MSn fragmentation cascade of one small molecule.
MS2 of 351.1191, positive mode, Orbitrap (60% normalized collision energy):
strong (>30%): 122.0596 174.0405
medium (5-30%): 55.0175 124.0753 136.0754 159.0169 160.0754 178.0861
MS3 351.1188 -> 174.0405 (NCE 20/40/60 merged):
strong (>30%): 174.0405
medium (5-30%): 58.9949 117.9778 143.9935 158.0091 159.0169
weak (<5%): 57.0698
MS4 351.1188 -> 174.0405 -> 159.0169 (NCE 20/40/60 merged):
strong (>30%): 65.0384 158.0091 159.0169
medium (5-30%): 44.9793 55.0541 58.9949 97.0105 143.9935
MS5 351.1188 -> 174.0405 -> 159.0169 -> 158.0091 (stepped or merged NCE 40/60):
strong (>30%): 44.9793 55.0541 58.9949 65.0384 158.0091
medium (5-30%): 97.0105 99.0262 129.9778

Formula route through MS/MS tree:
C17H23N2O2S2+ -(C10H11NO2)-> C7H12NS2+ -(CH3)-> C6H9NS2+ -(H)-> C6H8NS2+
Q: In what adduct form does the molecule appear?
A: [M+H]+
Q: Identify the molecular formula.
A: C17H22N2O2S2
Q: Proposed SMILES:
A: COc1ccc(NC(=O)CCSc2nc(C(C)(C)C)cs2)cc1
